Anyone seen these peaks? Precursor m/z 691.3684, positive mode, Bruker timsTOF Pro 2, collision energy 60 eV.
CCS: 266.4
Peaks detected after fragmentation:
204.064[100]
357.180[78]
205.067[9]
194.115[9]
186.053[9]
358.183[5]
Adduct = [2M+Na]+
Formula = C18H26N2O4
Fragments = 204.064 C9H11NNaO3+; 194.115 C9H17NNaO2+; 186.053 C9H9NNaO2+
Smiles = C1CCCC(C(NC(=O)Cc2c(C)cc(C)[nH]c2=O)C(=O)O)CC1
